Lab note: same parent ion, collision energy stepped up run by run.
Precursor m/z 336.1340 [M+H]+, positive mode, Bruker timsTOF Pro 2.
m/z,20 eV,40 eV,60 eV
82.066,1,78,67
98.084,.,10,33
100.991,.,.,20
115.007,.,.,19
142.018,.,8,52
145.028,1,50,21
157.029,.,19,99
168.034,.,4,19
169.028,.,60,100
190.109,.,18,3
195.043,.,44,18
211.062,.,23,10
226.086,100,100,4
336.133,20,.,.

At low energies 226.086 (C9H13ClN5+) dominates the spectrum; 169.028 (C6H6ClN4+) does so at high energies.
Q: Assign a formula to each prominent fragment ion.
226.086 C9H13ClN5+; 195.043 C8H8ClN4+; 190.109 C9H12N5+; 169.028 C6H6ClN4+; 168.034 C7H7ClN3+; 157.029 C5H6ClN4+; 145.028 C4H6ClN4+; 142.018 C5H5ClN3+
Provide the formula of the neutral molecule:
C14H18ClN7O
Structure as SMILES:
N1(C)CCN(c2ncnc(N)c2Cl)CC1c1nc(C2CC2)no1
Identify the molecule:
5-chloro-6-[3-(3-cyclopropyl-1,2,4-oxadiazol-5-yl)-4-methylpiperazin-1-yl]pyrimidin-4-amine
